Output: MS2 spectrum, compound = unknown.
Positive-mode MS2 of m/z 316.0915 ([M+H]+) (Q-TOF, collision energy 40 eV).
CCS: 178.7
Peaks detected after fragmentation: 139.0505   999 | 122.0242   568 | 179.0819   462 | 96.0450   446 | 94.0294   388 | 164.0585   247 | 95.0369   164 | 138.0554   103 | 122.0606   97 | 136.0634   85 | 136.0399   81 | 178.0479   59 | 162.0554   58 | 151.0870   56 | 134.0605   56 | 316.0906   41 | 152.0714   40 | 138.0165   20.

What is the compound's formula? C13H12F3N3O3. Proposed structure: FC(F)(F)c1cc(C(C)(C)NC(=O)c2cncc(O)c2)no1.
